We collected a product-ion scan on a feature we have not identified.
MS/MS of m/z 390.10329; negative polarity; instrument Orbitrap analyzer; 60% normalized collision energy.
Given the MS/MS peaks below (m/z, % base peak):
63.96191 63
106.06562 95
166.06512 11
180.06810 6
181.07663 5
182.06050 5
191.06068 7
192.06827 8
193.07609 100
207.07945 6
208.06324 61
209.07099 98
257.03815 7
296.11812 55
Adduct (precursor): [M-H]-
Theoretical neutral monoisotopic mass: 391.1103
What's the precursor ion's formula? C20H16N5O2S-
What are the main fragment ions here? 106.06562 C7H8N-, 63.96191 O2S-
What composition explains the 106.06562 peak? C7H8N-
Q: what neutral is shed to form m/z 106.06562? C13H8N4O2S
Which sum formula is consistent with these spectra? C20H17N5O2S
Calculate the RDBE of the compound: 15
Groups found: aniline nitrogen, sulfonamide, benzene ring
Proposed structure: Cc1ccccc1NS(=O)(=O)c1ccc(-c2ccc(-n3cnnn3)cc2)cc1
